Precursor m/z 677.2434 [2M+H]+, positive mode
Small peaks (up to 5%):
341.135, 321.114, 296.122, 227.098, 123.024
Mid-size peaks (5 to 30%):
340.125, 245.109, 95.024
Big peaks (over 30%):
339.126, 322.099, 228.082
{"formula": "C18H15FN4O2", "fragments": "228.082 C14H11FNO+, 227.098 C14H12FN2+, 95.024 C4H3N2O+", "groups": "amide; benzene ring; pyrazole; aryl fluoride", "smiles": "O=C(NCc1cccc(NC(=O)c2cccc(F)c2)c1)c1cn[nH]c1", "instrument": "Bruker timsTOF Pro 2", "collision_energy": "40 eV", "ccs": "264.1"}
